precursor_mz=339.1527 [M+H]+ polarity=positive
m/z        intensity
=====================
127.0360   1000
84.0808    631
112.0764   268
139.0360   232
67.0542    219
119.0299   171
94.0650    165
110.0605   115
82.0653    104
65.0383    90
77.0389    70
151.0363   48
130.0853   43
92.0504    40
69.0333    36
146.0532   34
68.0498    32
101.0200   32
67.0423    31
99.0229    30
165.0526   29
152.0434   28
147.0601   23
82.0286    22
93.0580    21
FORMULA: C17H20F2N2O3
FRAGMENTS: 139.0360 C8H5F2+; 127.0360 C7H5F2+; 112.0764 C6H10NO+; 84.0808 C5H10N+; 67.0542 C5H7+
DIAGNOSTIC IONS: 84.0808 = tetrahydropyridinium (piperidine type); 77.0389 = phenyl
GROUPS: carboxylic acid, urea, benzene ring, piperidine, aryl fluoride
SMILES: O=C(O)C1CCN(C(=O)NCC2(c3ccc(F)cc3F)CC2)CC1
NAME: 1-({[1-(2,4-difluorophenyl)cyclopropyl]methyl}carbamoyl)piperidine-4-carboxylic acid
INSTRUMENT: Bruker timsTOF Pro 2
COLLISION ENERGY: 60 eV
CCS: 175.9
